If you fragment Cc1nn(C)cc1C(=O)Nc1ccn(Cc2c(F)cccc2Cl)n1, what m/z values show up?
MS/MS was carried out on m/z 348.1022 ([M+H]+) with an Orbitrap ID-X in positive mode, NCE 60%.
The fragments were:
strong (>30%): 143.0055 123.0549
medium (5-30%): 97.0756
weak (<5%): 330.0916 146.0523 56.0492
